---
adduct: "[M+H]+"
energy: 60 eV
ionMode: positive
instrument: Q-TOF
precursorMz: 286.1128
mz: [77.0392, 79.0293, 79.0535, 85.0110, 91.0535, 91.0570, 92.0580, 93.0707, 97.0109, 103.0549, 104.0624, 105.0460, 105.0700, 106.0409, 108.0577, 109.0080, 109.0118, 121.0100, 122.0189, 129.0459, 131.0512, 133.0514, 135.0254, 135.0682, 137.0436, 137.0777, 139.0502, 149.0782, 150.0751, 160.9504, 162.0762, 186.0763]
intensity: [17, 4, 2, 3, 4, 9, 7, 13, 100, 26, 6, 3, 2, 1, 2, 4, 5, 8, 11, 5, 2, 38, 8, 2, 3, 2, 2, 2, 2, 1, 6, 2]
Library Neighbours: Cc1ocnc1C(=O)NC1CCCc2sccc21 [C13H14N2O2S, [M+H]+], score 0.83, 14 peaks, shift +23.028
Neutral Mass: 285.1048
Candidate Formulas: C8H14F3N5O3 (+2.3 ppm), C14H15N5S (+2.5 ppm), C13H17ClFN3O (+3.9 ppm), C8H17F2N5O2S (-5.5 ppm), C16H16ClN3 (+7.9 ppm); 26 CHNOPSFCl formulas within 10 ppm
Formula: C14H15N5S
Fragments: 135.0254 C8H7S+, 133.0514 C6H5N4+, 122.0189 C7H6S+, 121.0100 C7H5S+, 97.0109 C5H5S+
Smiles: Cn1ncc2c(N3CCCC3c3ccsc3)ncnc21
